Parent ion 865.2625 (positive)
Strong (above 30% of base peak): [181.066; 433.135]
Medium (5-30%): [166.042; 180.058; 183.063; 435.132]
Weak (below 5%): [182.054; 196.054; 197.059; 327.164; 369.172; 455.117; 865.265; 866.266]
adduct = [2M+H]+
formula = C22H25ClN2O3S
precursor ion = C44H51Cl2N4O6S2+
fragments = 433.135 C22H26ClN2O3S+; 180.058 C10H11ClN+; 166.042 C9H9ClN+
groups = amide; aniline nitrogen; sulfonamide; benzene ring; aryl chloride
smiles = CC(=O)N1CCc2ccc(S(=O)(=O)N3CC(C)(C)c4c(Cl)cccc43)cc2CC1
instrument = Bruker timsTOF Pro 2
collision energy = 20/40/60 eV combined
ccs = 282.1
